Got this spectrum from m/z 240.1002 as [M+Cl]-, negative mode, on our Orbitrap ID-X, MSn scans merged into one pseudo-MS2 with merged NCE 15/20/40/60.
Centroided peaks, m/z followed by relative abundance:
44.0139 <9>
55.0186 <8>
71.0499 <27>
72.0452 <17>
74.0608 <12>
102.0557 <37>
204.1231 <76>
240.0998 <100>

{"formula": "C9H19NO4", "rdbe": "1", "smiles": "CC(C)(CO)C(O)C(=O)NCCCO"}
